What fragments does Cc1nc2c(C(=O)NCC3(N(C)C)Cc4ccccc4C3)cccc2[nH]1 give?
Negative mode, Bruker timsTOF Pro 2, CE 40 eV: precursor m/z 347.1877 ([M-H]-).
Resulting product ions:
347.1888 (82), 302.1311 (51), 174.0673 (999), 156.0571 (115), 131.0611 (109), 115.0548 (30)
